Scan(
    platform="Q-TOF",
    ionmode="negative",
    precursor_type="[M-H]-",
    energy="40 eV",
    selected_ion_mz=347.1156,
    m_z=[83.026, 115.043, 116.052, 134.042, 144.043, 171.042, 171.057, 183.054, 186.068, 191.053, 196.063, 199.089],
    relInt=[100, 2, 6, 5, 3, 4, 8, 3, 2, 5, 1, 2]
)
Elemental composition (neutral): C16H17FN4O4
Suggested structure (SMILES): o1nc(C(NC(=O)CN2CCOCC2=O)c2ccccc2F)nc1C
